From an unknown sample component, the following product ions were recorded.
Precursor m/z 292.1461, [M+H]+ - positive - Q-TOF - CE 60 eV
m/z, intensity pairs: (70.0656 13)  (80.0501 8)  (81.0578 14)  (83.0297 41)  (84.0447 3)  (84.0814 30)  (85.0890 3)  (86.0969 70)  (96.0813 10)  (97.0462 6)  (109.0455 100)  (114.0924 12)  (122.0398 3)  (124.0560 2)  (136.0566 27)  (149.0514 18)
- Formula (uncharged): C15H18FN3O2
- Any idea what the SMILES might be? Cc1ccc(-c2noc(C3CN(C)CC(C)O3)n2)cc1F
- What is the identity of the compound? 2-[3-(3-fluoro-4-methylphenyl)-1,2,4-oxadiazol-5-yl]-4,6-dimethylmorpholine
